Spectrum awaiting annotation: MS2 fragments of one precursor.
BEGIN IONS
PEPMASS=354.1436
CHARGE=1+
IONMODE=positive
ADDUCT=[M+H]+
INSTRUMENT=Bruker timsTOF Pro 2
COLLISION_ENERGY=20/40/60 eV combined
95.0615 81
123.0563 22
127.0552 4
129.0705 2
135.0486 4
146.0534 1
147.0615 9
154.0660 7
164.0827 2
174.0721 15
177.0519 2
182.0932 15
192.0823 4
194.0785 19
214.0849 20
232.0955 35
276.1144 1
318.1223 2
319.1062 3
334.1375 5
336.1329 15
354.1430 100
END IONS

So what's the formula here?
C17H18F3N3O2
Structural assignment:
C1(O)CC(c2ccccc2C(F)(F)F)N(C(=O)Cc2ccn(C)n2)C1
Molecule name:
1-{4-hydroxy-2-[2-(trifluoromethyl)phenyl]pyrrolidin-1-yl}-2-(1-methyl-1H-pyrazol-3-yl)ethan-1-one
